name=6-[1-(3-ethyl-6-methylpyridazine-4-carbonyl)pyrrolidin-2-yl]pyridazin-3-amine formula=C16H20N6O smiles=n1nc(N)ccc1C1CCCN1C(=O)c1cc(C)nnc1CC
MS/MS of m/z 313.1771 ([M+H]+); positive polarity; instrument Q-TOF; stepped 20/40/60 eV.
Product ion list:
Product m/z, Int.
77.039, 5
121.077, 6
123.092, 4
131.061, 3
133.064, 12
146.072, 4
148.088, 32
149.072, 10
151.087, 7
163.099, 9
166.098, 9
178.098, 3
191.094, 5
203.094, 7
209.130, 5
313.178, 100
